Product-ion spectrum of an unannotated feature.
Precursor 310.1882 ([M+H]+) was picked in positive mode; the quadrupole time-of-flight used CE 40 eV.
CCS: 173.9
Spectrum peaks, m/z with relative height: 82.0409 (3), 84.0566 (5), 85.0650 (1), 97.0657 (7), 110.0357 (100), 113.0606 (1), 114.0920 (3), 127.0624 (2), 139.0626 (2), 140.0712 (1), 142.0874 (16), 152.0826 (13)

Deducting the [M+H]+ adduct from the precursor gives 310.1882 - 1.0073 = 309.1809 Da.
Neutral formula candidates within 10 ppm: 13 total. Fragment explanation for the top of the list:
C11H24FN5O4 -1.0 ppm, 99%
C12H28N3O4P -2.7 ppm, 26%
C14H23N5O3 +2.7 ppm, 100%
C14H23F4N3 -6.1 ppm, 79%
C11H27N5O3S -8.2 ppm, 22%
Formula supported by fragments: C14H23N5O3, +2.7 ppm, RDBE 6.
Fragment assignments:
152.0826 C7H10N3O+, loss of C7H14N2O2
142.0874 C7H12NO2+, loss of C7H12N4O
110.0357 C4H4N3O+, loss of C10H20N2O2
97.0657 C6H9O+, loss of C8H15N5O2
84.0566 C3H6N3+, loss of C11H18N2O3
Proposed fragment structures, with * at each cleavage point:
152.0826 *C(=O)Nc1ccnn1C(C)C
142.0874 *CC1(C(N)=O)CCOCC1
110.0357 *C(=O)Nc1ccnn1*
97.0657 *CC1(*)CCOCC1
Structure: CC(C)n1nccc1NC(=O)NCC1(C(N)=O)CCOCC1 (C14H23N5O3).
